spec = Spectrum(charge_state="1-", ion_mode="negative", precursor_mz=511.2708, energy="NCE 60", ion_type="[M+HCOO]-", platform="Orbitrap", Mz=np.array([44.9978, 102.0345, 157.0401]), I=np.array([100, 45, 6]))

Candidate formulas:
C22H38N6O3S (0.0 ppm), C30H34N4O (-1.4 ppm), C22H36ClFN8 (-2.0 ppm), C24H39ClN4O3 (+3.3 ppm), C24H47ClO2S2 (+4.3 ppm); 49 CHNOPSFCl formulas within 5 ppm
Give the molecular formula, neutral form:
C30H34N4O
Which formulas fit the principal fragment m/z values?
157.0401 C9H5N2O-; 102.0345 C7H4N-
Compound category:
Organoheterocyclic compounds > Diazinanes > Piperazines
Molecular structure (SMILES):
N#Cc1ccc(CNC(=O)CCCCCN2CCN(c3ccccc3-c3ccccc3)CC2)cc1
